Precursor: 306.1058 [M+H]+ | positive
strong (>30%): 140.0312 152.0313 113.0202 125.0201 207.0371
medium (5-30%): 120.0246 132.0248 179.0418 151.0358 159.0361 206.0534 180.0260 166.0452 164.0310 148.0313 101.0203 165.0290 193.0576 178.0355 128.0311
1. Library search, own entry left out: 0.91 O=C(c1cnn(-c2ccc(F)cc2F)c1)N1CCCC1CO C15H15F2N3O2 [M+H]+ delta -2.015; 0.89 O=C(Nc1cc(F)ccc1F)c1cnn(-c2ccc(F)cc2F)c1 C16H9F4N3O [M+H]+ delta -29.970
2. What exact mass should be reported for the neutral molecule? 305.0976
3. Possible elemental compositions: C12H14F3N3O3 (-0.7 ppm), C10H19N5O2S2 (+1.7 ppm), C7H15ClF3N7O (+2.1 ppm), C15H13F2N3O2 (+3.1 ppm); 43 CHNOPSFCl formulas within 10 ppm
4. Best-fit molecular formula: C15H13F2N3O2
5. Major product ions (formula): 207.0371 C10H5F2N2O+, 206.0534 C10H6F2N3+, 179.0418 C9H5F2N2+, 178.0355 C9H4F2N2+, 164.0310 C9H4F2N+, 113.0202 C6H3F2+
6. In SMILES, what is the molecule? C1OCC12CCN2C(=O)c1cnn(-c2ccc(F)cc2F)c1
7. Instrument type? Bruker timsTOF Pro 2
8. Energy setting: 60 eV
9. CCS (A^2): 167.5
